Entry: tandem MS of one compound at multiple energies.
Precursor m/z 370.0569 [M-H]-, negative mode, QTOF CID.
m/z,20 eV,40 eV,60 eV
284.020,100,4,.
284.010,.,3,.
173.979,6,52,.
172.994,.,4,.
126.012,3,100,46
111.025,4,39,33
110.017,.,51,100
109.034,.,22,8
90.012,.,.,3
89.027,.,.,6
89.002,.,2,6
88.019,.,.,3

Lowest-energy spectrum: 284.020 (C12H8F2NO3S-) on top. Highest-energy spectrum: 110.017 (C6H3FO-) on top.
1. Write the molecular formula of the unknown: C16H15F2NO5S
2. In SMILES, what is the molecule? O=C(O)CCCOc1ccc(S(=O)(=O)Nc2ccccc2F)cc1F
